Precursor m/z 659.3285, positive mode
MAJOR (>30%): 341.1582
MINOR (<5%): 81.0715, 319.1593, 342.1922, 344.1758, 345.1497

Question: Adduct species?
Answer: [2M+Na]+
Question: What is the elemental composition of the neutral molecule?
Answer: C16H22N4O3
Question: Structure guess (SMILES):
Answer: COc1cccc(N2CCN(CC(=O)N3CCNC3=O)CC2)c1
Question: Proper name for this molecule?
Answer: 1-{2-[4-(3-methoxyphenyl)piperazin-1-yl]acetyl}imidazolidin-2-one
Question: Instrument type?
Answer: Bruker timsTOF Pro 2
Question: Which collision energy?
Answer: stepped 20/40/60 eV
Question: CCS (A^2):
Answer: 254.1
